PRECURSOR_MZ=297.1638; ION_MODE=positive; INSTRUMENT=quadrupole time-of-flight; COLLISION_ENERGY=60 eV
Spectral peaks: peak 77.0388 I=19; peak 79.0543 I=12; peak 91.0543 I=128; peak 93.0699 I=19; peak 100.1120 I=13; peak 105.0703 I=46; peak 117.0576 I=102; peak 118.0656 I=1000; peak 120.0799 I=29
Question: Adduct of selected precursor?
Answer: [M+H]+
Question: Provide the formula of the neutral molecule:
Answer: C15H24N2O2S
Question: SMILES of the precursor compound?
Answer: CC1CCN(Cc2ccccc2CNS(C)(=O)=O)CC1
